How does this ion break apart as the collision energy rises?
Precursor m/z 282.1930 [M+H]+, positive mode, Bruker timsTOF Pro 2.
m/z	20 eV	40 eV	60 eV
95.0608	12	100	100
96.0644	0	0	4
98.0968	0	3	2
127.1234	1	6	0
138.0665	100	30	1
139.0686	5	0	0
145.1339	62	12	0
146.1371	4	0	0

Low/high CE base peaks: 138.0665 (C6H8N3O+) / 95.0608 (C5H7N2+).
Fragments: 145.1339 C7H17N2O+; 138.0665 C6H8N3O+; 95.0608 C5H7N2+
Formula: C13H23N5O2
Smiles: CC(O)CN1CCN(C(=O)NCc2nccn2C)CC1
